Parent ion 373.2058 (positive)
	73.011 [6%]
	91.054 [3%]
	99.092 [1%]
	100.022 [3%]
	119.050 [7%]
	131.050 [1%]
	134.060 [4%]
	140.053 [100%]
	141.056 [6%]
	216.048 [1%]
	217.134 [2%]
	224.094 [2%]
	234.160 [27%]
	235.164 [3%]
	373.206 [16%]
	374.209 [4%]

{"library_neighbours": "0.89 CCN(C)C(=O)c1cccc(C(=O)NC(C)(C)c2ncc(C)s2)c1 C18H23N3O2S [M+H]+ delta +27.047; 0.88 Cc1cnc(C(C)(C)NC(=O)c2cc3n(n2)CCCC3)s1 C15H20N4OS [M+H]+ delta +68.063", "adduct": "[M+H]+", "formula": "C20H28N4OS", "precursor_ion": "C20H29N4OS+", "fragments": "234.160 C13H20N3O+; 140.053 C7H10NS+; 134.060 C8H8NO+; 119.050 C8H7O+; 91.054 C7H7+", "groups": "amide; tertiary amine; benzene ring; piperazine; thiazole", "smiles": "Cc1cnc(C(C)(C)NC(=O)c2cccc(CN3CCN(C)CC3)c2)s1", "instrument": "Bruker timsTOF Pro 2", "collision_energy": "20/40/60 eV combined", "ccs": "202.1"}
